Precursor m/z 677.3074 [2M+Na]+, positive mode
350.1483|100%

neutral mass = 327.1583
formula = C18H21N3O3
fragments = 350.1483 C18H21N3NaO3+
instrument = Bruker timsTOF Pro 2
collision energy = 40 eV
ccs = 262.6
